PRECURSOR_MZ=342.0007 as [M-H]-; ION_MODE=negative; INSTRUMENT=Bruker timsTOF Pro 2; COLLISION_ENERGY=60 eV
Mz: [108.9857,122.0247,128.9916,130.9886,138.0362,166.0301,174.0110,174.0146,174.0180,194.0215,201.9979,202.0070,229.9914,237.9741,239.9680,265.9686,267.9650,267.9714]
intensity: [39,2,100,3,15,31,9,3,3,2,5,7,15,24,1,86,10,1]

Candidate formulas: C14H11ClFNO4S (-0.5 ppm), C9H8F3N3O6S (-1.8 ppm), C12H10ClF4NO2S (+6.7 ppm), C11H8F2N5O2PS (-7.2 ppm); 110 CHNOPSFCl formulas within 10 ppm. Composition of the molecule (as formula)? C14H11ClFNO4S. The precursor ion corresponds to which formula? C14H10ClFNO4S-. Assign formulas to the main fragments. 265.9686 C11H5ClNO3S-, 128.9916 C6H3ClF-. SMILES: O=S(=O)(Nc1ccc2c(c1)OCCO2)c1ccc(Cl)cc1F.
